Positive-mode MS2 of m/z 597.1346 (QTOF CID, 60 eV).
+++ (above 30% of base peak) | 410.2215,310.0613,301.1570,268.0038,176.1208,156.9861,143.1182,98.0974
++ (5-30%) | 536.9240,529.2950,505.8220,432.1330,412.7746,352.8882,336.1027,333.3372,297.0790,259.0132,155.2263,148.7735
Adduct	[2M+Na]+
Formula	C13H15ClFNO3
Smiles	CC(C)N(CCC(=O)O)C(=O)c1ccc(F)c(Cl)c1
Name	3-[1-(3-chloro-4-fluorophenyl)-N-(propan-2-yl)formamido]propanoic acid
